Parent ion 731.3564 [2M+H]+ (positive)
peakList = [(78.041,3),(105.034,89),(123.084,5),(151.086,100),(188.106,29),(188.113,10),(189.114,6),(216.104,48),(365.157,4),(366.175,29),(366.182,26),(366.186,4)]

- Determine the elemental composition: C21H23N3O3
- Give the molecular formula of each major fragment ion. 366.182 C21H24N3O3+; 216.104 C13H14NO2+; 188.106 C12H14NO+; 151.086 C8H11N2O+; 105.034 C7H5O+
- Which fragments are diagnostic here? 105.034 = benzoyl
- Compute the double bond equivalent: 12
- SMILES: c12ncccc1N(C(=O)C1CCN(C(=O)c3ccccc3)CC1)CC(C)O2
- Instrument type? Bruker timsTOF Pro 2
- Energy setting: 60 eV
- Collision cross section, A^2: 284.1
